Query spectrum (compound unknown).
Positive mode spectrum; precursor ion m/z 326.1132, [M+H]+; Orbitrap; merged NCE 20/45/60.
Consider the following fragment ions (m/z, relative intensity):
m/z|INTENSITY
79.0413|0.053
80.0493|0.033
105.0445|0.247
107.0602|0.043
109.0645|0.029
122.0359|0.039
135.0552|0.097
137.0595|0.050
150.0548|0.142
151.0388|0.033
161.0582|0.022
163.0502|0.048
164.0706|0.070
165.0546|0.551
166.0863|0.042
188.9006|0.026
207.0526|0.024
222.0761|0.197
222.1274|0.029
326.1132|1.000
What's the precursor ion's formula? C17H16N3O4+. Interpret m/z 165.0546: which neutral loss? C8H7N3O. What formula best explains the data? C17H15N3O4. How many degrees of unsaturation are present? 12. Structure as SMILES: COc1ccc(C(=O)Nc2cc(-c3cccnc3)no2)c(OC)c1. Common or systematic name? 2,4-DIMETHOXY-N-[3-(PYRIDIN-3-YL)-1,2-OXAZOL-5-YL]BENZAMIDE.
